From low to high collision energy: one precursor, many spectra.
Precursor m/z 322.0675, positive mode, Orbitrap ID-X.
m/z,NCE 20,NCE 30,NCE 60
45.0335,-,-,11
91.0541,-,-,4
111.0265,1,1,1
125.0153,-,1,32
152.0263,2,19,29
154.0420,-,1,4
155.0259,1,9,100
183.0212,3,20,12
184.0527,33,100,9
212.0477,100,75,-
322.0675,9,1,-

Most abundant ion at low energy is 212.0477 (C10H11ClNO2+); at high energy it is 155.0259 (C8H8ClO+).
Adduct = [M+H]+
Fragments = 212.0477 C10H11ClNO2+; 184.0527 C9H11ClNO+; 183.0212 C9H8ClO2+; 155.0259 C8H8ClO+; 152.0263 C8H7ClN+; 125.0153 C7H6Cl+; 45.0335 C2H5O+
Formula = C16H16ClNO2S
Smiles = COC(=O)C(c1ccccc1Cl)N1CCc2sccc2C1
Name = clopidogrel
